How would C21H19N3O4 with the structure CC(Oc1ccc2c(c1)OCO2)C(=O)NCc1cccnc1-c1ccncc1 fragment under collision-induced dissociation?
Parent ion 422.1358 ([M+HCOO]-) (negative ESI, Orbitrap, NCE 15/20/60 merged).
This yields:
over 30%: 44.998; 155.061; 304.109; 376.130 | 5 to 30%: 108.021; 109.029; 137.024; 152.035 | up to 5%: 41.998; 93.034; 199.051; 238.098; 318.088
